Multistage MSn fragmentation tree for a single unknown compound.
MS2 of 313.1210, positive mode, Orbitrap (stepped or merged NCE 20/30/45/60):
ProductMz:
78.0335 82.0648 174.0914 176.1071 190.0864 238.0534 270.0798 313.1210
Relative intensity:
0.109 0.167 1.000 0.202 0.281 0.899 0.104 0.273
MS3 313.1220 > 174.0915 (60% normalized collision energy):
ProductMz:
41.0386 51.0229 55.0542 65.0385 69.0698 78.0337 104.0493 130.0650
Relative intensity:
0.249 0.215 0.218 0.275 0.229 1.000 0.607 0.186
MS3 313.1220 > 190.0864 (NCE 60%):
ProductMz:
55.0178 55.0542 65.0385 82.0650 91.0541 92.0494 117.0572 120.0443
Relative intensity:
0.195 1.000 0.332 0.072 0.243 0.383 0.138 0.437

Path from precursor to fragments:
C14H21N2O4S+ -(C3H9NO3S)-> C11H12NO+
Q: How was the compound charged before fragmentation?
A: [M+H]+
Q: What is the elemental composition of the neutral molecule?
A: C14H20N2O4S
Q: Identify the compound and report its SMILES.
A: C1CCCN(c2ccc(S(=O)(=O)NCCOC)cc2)C1=O
